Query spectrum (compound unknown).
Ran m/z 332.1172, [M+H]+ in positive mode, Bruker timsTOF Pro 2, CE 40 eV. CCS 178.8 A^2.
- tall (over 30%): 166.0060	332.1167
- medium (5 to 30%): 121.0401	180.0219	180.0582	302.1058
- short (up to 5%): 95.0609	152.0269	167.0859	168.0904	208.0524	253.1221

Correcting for [M+H]+, the parent compound comes out at 332.1172 - 1.0073 = 331.1099 Da.
Mass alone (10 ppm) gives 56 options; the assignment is C17H18ClN3O2, error +3.5 ppm, RDBE 10.
Key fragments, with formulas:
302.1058 C16H17ClN3O+, loss of formaldehyde (CH2O)
180.0582 C10H11ClN+, loss of C7H8N2O2
180.0219 C9H7ClNO+, loss of C8H12N2O
166.0060 C8H5ClNO+, loss of C9H14N2O
121.0401 C6H5N2O+, loss of C11H14ClNO
Fragment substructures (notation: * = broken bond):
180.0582 *N1CCCCc2cc(Cl)ccc21
121.0401 *c1cnc2n1CCOC2
Answer: C17H18ClN3O2, O=C(c1cnc2n1CCOC2)N1CCCCc2cc(Cl)ccc21
